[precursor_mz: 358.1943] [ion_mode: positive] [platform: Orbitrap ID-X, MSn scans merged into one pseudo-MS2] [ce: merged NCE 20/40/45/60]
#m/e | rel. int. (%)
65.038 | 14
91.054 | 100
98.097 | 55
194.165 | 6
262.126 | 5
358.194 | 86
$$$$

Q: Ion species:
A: [M+H]+
Q: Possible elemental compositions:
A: C19H29ClFNO2 (-0.2 ppm), C20H27N3OS (-1.3 ppm), C11H26F2N7O2P (+4.6 ppm); 22 CHNOPSFCl formulas within 5 ppm
Q: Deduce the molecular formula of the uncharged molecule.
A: C20H27N3OS
Q: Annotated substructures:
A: amide; thioether; benzene ring; piperidine; pyrazole
Q: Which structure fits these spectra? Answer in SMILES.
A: O=C(CSCc1ccccc1)N1CCC(Cn2nc(C)cc2C)CC1
